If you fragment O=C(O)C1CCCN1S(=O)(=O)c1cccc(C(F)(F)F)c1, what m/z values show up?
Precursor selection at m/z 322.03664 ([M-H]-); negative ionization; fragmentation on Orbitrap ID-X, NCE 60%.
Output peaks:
[
(145.02698, 100) "C7H4F3-"
(161.02199, 3)
(189.01699, 5)
(208.98906, 11) "C7H4F3O2S-"
]
